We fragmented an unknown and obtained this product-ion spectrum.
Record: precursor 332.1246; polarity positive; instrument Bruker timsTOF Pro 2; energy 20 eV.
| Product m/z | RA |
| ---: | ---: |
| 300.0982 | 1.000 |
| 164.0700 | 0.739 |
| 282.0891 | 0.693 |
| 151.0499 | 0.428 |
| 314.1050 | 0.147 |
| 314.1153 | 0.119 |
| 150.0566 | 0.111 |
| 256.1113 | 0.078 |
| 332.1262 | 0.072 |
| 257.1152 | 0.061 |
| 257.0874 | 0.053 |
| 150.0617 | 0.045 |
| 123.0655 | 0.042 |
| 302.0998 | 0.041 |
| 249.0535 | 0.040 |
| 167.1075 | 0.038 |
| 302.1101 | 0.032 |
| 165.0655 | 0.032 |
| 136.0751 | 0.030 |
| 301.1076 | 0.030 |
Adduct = [M+H]+
Precursor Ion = C16H18N3O5+
Formula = C16H17N3O5
Rdbe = 10
Name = 3-(5,6-dimethyl-3-oxo-2,3-dihydropyridazine-4-amido)-5-(methoxymethyl)benzoic acid
Smiles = COCc1cc(NC(=O)c2c(C)c(C)n[nH]c2=O)cc(C(=O)O)c1
